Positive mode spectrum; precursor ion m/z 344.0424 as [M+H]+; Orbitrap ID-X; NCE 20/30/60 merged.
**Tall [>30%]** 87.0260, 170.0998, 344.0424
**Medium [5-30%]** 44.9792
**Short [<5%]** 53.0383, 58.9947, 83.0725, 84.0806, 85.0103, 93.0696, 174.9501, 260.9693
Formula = C13H18BrN3OS
Fragments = 170.0998 C9H16NS+, 87.0260 C4H7S+, 85.0103 C4H5S+, 44.9792 CHS+
Smiles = Brc1cnc(OC2CCN(C3CCSC3)CC2)nc1
